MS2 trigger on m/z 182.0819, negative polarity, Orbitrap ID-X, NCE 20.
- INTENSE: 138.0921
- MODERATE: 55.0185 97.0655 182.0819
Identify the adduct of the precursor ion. [M-H]-. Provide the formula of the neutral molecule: C9H13NO3. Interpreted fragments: 138.0921 C8H12NO-. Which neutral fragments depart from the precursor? CO2 (carbon dioxide) to 138.0921. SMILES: OC(=O)c1oc(CC(C)C)nc1C. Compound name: 4-methyl-2-(2-methylpropyl)-1,3-oxazole-5-carboxylic acid.
